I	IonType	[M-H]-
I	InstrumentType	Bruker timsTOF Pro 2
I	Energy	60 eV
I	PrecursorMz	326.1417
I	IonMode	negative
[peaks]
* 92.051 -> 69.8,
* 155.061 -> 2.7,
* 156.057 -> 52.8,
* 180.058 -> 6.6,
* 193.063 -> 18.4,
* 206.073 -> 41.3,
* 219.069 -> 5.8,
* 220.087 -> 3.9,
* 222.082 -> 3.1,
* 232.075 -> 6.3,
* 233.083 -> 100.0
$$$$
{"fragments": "233.083 C14H9N4-, 232.075 C14H8N4-, 206.073 C13H8N3-, 193.063 C12H7N3-, 92.051 C6H6N-", "formula": "C20H17N5", "rdbe": "15", "smiles": "Cc1cc(NCCc2ccccn2)n2c(nc3ccccc32)c1C#N"}
